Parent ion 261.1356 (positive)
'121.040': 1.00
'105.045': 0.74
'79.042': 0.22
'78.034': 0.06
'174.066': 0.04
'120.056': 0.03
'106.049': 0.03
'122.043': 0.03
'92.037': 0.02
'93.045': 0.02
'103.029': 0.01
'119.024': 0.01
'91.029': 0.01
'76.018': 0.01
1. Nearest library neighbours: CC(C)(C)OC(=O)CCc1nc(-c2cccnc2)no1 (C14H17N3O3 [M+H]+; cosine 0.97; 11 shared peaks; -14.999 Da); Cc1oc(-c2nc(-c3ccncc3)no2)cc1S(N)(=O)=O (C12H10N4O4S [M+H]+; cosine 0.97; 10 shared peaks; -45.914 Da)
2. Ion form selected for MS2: [M+H]+
3. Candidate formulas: C10H17FN4O3 (-0.6 ppm), C13H16N4O2 (+3.8 ppm), C13H24OS2 (+5.6 ppm), C10H20ClF3N2 (+6.2 ppm), C10H20N4O2S (-9.1 ppm); 12 CHNOPSFCl formulas within 10 ppm
4. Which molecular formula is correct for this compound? C13H16N4O2
5. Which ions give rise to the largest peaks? 174.066 C9H8N3O+, 120.056 C6H6N3+, 79.042 C5H5N+, 78.034 C5H4N+
6. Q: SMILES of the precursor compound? CC(C)NC(=O)CCc1nc(-c2ccncc2)no1
7. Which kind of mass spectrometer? Bruker timsTOF Pro 2
8. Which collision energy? 60 eV
